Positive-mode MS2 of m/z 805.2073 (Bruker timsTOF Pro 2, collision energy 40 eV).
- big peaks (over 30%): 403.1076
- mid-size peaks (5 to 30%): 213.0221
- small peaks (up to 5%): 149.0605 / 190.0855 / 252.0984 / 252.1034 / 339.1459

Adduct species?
[2M+H]+
Formula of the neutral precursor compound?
C18H18N4O5S
Resolved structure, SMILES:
Cc1c(NS(=O)(=O)c2ccc3c(c2)OCCCO3)cccc1-n1cn[nH]c1=O
